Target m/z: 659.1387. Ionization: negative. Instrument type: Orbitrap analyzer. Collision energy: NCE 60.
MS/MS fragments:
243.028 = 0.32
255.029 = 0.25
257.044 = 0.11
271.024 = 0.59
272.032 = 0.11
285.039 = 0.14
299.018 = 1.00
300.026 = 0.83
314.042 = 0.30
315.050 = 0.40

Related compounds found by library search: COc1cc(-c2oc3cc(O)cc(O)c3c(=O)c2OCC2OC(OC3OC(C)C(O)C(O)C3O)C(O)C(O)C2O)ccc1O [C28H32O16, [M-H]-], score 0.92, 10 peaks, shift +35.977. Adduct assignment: [M+Cl]-. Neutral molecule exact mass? 624.1690. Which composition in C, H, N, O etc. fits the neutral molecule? C28H32O16. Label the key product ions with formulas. 272.032 C14H8O6-, 255.029 C14H7O5-. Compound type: Flavonoids / Flavonoid glycosides. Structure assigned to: Narcissoside. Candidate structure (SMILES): COc1cc(-c2oc3cc(O)cc(O)c3c(=O)c2OC2OC(COC3OC(C)C(O)C(O)C3O)C(O)C(O)C2O)ccc1O. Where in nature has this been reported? Calendula officinalis, Ginkgo biloba, among others.
